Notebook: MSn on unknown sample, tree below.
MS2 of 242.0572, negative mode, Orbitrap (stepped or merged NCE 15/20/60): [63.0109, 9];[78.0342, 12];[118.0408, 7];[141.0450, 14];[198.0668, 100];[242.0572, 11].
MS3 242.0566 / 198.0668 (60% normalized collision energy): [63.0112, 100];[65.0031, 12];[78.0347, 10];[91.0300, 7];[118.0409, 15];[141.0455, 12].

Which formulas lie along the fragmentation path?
C12H8N3O3-, minus CO2 gives C11H8N3O-
Q: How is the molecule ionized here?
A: [M-H]-
Q: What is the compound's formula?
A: C12H9N3O3
Q: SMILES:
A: Cn1c(C(=O)O)cc2c(=O)n3ccccc3nc21
